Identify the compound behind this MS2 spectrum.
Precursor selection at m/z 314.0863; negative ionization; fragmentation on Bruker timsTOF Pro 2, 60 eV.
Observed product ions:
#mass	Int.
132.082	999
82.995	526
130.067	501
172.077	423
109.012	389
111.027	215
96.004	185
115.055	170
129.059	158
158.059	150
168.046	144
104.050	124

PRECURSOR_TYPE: [M-H]-
Identify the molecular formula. C17H17NO3S
Inferred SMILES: O=C(CCc1cccs1)Nc1ccc(C2CC2C(=O)O)cc1
Can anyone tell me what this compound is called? rac-(1R,2R)-2-{4-[3-(thiophen-2-yl)propanamido]phenyl}cyclopropane-1-carboxylic acid
